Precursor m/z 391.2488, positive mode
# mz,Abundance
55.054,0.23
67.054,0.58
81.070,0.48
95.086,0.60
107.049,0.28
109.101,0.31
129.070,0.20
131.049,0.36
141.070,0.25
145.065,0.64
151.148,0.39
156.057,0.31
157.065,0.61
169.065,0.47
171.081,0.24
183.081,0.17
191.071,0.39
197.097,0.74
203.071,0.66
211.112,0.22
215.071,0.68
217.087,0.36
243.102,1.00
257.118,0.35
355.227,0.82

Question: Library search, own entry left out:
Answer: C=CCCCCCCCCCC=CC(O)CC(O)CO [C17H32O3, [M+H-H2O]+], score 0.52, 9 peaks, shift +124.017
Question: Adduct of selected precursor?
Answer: [M+H]+
Question: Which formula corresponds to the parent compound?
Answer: C23H34O5
Question: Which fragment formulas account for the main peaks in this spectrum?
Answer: 355.227 C23H31O3+, 243.102 C15H15O3+, 215.071 C13H11O3+, 203.071 C12H11O3+, 197.097 C14H13O+, 157.065 C11H9O+, 145.065 C10H9O+, 95.086 C7H11+
Question: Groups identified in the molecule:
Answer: carboxylic acid, alcohol, benzene ring
Question: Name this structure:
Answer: Treprostinil
Question: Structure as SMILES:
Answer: CCCCCC(O)CCC1C(O)CC2Cc3c(cccc3OCC(=O)O)CC21
Question: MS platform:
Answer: Orbitrap ID-X
Question: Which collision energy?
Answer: merged NCE 20/30/60
